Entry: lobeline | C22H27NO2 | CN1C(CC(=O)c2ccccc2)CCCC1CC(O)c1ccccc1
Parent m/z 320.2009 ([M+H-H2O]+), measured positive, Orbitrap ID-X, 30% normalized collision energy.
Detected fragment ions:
high:
96.0803, 200.1425
mid:
216.1380
